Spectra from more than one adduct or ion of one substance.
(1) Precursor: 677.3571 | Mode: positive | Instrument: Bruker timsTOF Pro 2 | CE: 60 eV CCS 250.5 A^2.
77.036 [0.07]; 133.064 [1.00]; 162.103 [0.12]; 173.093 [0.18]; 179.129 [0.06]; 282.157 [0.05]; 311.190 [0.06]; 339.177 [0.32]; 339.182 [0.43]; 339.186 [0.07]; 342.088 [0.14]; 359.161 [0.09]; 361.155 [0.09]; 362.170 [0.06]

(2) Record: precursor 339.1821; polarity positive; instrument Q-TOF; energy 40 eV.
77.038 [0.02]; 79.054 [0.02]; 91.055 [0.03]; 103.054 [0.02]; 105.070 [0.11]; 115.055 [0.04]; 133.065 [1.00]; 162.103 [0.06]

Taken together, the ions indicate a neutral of 338.1749 from 677.3571 as [2M+H]+, 338.1748 from 339.1821 as [M+H]+.
Which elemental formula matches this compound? C19H22N4O2
Q: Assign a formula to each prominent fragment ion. from the [2M+H]+ precursor, 339.182 C19H23N4O2+; 179.129 C9H15N4+; 162.103 C9H12N3+; 133.064 C9H9O+
Q: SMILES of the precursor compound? n1nc(C2CC2)n(C2CC2)c1CNC(=O)C1OCCc2ccccc21
